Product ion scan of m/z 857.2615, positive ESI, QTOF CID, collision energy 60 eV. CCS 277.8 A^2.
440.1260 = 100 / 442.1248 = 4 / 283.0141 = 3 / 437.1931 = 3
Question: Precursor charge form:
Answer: [2M+Na]+
Question: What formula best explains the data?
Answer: C20H23N3O5S
